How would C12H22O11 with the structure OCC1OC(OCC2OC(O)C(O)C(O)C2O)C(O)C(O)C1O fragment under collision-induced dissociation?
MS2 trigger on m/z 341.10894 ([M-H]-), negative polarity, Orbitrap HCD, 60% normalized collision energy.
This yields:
{"mz": [59.01321,71.01320,101.02371,89.02375,85.02879,113.02366,73.02885,44.99762], "intensity": [100,51,15,13,11,8,7,5]}
